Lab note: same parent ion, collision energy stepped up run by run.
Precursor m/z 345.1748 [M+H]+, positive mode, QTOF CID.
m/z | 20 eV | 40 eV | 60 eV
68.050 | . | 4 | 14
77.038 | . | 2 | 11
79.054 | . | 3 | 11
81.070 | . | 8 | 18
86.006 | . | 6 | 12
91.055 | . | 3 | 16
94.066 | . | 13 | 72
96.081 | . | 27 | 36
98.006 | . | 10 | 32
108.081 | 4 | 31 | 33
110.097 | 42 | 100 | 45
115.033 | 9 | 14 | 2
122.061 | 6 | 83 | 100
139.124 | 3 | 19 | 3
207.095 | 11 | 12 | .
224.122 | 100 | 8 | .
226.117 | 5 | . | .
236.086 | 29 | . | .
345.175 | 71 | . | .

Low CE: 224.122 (C11H18N3S+) most intense. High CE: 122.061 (C7H8NO+) most intense.
Which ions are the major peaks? 236.086 C11H14N3OS+; 224.122 C11H18N3S+; 207.095 C11H15N2S+; 139.124 C8H15N2+; 122.061 C7H8NO+; 115.033 C4H7N2S+; 110.097 C7H12N+; 108.081 C7H10N+. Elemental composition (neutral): C18H24N4OS. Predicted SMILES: C(c1nccs1)N(Cc1nc(C)ccc1O)C1CC12CCNCC2. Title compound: 2-[({6-azaspiro[2.5]octan-1-yl}[(1,3-thiazol-2-yl)methyl]amino)methyl]-6-methylpyridin-3-ol.
